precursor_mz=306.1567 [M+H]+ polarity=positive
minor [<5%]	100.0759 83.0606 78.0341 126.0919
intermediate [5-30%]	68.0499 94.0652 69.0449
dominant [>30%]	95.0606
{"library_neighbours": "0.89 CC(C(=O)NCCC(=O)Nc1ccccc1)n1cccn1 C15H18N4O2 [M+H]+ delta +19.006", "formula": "C14H19N5O3", "fragments": "95.0606 C5H7N2+, 94.0652 C6H8N+, 68.0499 C4H6N+", "smiles": "COC1CC(c2nc(C)no2)N(C(=O)C(C)n2cccn2)C1", "instrument": "Bruker timsTOF Pro 2", "collision_energy": "60 eV", "ccs": "166.9"}
